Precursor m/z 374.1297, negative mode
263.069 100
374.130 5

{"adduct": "[M-H]-", "candidate_formulas": "C17H18F5N3O (-0.1 ppm), C22H18FN3O2 (-3.5 ppm), C12H21F4N5O2S (+4.7 ppm); 49 CHNOPSFCl formulas within 5 ppm", "formula": "C22H18FN3O2", "fragments": "263.069 C15H9N3O2-", "rdbe": "15", "smiles": "C(Oc1ccc2c(Nc3cc(O)c(C)cc3F)ncnc2c1)c1ccccc1", "instrument": "Orbitrap ID-X", "collision_energy": "NCE 30"}
